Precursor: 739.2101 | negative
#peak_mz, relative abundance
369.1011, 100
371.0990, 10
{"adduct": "[2M-H]-", "formula": "C20H19ClN2O3", "precursor_ion": "C40H37Cl2N4O6-", "fragments": "369.1011 C20H18ClN2O3-", "instrument": "Bruker timsTOF Pro 2", "collision_energy": "20 eV", "ccs": "260.6"}
